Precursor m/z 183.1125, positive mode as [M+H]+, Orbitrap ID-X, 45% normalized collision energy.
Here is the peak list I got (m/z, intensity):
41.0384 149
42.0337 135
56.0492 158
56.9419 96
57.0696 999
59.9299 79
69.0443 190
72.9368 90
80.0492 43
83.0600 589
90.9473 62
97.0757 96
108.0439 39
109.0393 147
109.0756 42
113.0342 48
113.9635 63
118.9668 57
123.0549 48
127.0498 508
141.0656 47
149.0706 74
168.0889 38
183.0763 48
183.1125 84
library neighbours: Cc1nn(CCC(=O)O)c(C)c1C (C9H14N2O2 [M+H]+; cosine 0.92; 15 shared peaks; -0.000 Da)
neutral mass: 182.1055
formula: C9H14N2O2
diagnostic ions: 57.0696 = butyl cation
smiles: OC(=O)c1cc(C)n(C(C)CC)n1
name: 1-(butan-2-yl)-5-methyl-1H-pyrazole-3-carboxylic acid
